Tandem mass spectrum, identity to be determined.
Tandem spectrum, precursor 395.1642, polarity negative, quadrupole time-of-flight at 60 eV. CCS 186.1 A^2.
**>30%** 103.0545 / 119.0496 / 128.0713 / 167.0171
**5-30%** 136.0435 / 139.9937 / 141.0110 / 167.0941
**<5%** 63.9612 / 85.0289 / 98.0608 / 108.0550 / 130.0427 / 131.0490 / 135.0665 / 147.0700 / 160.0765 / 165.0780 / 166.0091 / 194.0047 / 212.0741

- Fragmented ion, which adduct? [M-H]-
- State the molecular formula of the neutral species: C19H28N2O5S
- Enter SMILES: CCN(CC)S(=O)(=O)c1ccc(CCC(=O)N2CCC(C)(C(=O)O)C2)cc1
